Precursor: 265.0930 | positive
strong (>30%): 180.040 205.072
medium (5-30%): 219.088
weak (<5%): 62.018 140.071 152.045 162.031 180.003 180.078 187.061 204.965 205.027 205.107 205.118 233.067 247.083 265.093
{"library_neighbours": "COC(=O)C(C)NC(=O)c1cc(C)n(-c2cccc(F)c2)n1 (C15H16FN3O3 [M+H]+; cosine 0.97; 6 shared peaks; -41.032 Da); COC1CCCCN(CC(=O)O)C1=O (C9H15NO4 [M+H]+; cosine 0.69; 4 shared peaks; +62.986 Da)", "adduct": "[M+H]+", "formula": "C11H12N4O4", "neutral_losses": "CH4O (methanol) to 233.067; CH2O2 (formic acid (or H2O + CO)) to 219.088", "smiles": "COC(=O)C(C)NC(=O)c1ccc2[nH]c(=O)[nH]c2n1", "instrument": "Orbitrap ID-X", "collision_energy": "NCE 20"}
